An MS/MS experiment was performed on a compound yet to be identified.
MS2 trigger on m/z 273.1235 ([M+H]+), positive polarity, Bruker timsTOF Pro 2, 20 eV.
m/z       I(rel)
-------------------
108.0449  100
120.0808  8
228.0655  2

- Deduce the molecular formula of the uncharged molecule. C15H16N2O3
- Deduced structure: c1cc(C(=O)NC(Cc2ccccc2)C(=O)O)n(C)c1
- What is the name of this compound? (2R)-2-[(1-methyl-1H-pyrrol-2-yl)formamido]-3-phenylpropanoic acid
